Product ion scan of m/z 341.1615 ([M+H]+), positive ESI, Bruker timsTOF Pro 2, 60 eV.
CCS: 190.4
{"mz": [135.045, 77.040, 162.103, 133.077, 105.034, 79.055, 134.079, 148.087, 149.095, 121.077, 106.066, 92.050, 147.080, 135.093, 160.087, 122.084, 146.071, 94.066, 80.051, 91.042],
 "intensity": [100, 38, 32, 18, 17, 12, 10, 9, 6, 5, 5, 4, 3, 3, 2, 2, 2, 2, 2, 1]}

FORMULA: C18H20N4O3
SMILES: Cc1ncc2c(n1)CN(CC(=O)NCc1ccc3c(c1)OCO3)CC2
